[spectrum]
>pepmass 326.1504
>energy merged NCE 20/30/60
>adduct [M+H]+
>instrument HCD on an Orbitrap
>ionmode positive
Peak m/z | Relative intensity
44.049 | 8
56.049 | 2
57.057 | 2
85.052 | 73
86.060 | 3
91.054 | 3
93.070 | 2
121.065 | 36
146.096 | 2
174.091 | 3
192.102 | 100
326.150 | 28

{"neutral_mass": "325.1426", "precursor_ion": "C18H20N3O3+", "fragments": "192.102 C11H14NO2+; 121.065 C8H9O+; 85.052 C4H7NO+; 44.049 C2H6N+", "formula": "C18H19N3O3", "rdbe": "11", "groups": "amide; benzene ring; furan; pyrazole", "smiles": "Cc1ccccc1OCC(=O)NCCn1cc(-c2ccco2)cn1"}
